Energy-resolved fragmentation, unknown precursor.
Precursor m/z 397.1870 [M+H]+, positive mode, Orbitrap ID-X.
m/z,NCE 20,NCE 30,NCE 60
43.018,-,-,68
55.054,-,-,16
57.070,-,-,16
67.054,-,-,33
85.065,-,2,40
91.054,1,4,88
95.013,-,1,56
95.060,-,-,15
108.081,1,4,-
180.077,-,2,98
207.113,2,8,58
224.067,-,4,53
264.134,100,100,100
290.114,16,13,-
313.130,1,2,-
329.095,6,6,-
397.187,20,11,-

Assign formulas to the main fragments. 290.114 C14H16N3O4+; 264.134 C13H18N3O3+; 180.077 C8H10N3O2+; 91.054 C7H7+; 85.065 C5H9O+; 67.054 C5H7+; 57.070 C4H9+; 55.054 C4H7+
Provide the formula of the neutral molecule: C21H24N4O4
Deduced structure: Cn1c(=O)c2cc(C(=O)NCc3ccccc3)n(CC3CCCO3)c2n(C)c1=O
